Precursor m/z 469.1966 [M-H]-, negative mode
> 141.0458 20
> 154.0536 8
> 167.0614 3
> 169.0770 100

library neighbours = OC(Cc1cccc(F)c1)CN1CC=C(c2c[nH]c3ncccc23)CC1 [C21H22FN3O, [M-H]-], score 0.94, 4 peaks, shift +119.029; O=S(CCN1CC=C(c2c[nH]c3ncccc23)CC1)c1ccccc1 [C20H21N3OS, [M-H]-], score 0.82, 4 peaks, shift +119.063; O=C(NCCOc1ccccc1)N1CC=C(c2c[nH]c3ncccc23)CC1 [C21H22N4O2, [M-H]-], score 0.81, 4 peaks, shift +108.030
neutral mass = 470.2042
candidate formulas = C24H25F3N6O (-0.7 ppm), C22H34ClF3O5 (-1.7 ppm), C23H30ClF3N4O (-4.6 ppm); 109 CHNOPSFCl formulas within 5 ppm
formula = C24H25F3N6O
fragments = 169.0770 C11H9N2-; 167.0614 C11H7N2-; 141.0458 C9H5N2-
smiles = c1ccnc2[nH]cc(C3=CCN(C(=O)NC4CCN(c5ccc(C(F)(F)F)cn5)CC4)CC3)c12
instrument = Orbitrap ID-X, MSn scans merged into one pseudo-MS2
collision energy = merged NCE 20/30/40/60
